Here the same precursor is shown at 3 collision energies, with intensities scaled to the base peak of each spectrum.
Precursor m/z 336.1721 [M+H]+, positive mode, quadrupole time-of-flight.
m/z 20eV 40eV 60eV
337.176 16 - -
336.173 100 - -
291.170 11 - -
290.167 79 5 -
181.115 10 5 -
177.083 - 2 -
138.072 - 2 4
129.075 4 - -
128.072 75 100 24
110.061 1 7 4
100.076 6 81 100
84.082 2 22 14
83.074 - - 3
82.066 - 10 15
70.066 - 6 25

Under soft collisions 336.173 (C17H23FN3O3+) leads; under hard collisions 100.076 (C5H10NO+) leads.
Q: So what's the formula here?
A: C17H22FN3O3
Q: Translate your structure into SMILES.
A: O=C(O)C1CCCN1CC(=O)N1CCN(c2ccc(F)cc2)CC1
